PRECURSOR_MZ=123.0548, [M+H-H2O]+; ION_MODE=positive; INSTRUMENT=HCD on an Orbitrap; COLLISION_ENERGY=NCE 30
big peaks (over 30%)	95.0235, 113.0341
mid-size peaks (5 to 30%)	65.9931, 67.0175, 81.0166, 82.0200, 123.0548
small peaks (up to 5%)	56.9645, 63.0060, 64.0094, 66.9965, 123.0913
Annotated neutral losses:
C2H4 (ethylene) to 95.0235
Neutral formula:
C6H8N2O2
Inferred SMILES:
CCn1ccc(C(=O)O)n1
